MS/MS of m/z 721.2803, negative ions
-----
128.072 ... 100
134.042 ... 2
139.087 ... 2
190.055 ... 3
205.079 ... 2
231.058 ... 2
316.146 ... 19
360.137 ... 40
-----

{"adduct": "[2M-H]-", "formula": "C18H20FN3O4", "precursor_ion": "C36H39F2N6O8-", "fragments": "360.137 C18H19FN3O4-, 128.072 C6H10NO2-", "smiles": "Cc1ccc(-c2noc(CCC(=O)N3CCCC(C(=O)O)C3)n2)cc1F", "instrument": "Bruker timsTOF Pro 2", "collision_energy": "60 eV", "ccs": "255.0"}
